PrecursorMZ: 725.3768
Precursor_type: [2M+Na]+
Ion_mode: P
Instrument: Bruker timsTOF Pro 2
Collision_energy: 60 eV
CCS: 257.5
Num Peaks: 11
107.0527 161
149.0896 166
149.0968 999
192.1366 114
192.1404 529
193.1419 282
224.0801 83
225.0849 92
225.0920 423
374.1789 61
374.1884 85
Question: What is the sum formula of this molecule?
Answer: C21H25N3O2
Question: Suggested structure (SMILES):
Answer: Cc1ccc(-c2noc(CN(C)Cc3cccc(OC(C)C)c3)n2)cc1
